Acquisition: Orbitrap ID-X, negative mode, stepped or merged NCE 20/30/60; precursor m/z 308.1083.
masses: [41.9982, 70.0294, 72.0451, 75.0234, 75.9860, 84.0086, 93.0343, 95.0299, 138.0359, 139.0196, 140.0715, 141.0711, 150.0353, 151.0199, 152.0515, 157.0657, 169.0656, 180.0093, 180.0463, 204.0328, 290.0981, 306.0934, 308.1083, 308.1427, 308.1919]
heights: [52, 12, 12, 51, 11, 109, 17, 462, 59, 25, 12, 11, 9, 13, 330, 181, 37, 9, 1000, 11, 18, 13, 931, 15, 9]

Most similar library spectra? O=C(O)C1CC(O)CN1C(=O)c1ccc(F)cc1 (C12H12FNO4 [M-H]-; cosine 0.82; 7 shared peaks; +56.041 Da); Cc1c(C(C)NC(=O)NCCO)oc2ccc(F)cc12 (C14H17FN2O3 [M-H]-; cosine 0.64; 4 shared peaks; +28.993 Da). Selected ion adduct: [M-H]-. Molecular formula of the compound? C19H16FNO2. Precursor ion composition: C19H15FNO2-. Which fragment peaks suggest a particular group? 41.9982 = cyanate. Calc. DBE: 12. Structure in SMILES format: OC(CNC(=O)c1cccc(F)c1)c1cccc2ccccc12.
